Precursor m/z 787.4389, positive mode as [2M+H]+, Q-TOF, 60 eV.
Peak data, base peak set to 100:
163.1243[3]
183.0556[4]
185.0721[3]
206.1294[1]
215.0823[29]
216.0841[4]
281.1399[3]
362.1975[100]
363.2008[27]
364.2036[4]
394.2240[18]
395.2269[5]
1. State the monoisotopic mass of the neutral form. 393.2165
2. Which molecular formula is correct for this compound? C22H27N5O2
3. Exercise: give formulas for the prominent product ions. 394.2240 C22H28N5O2+, 362.1975 C21H24N5O+, 215.0823 C12H11N2O2+, 183.0556 C11H7N2O+
4. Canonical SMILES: COCc1c(C(=O)N2CCC(Cc3nccn3C)CC2)cnn1-c1ccccc1
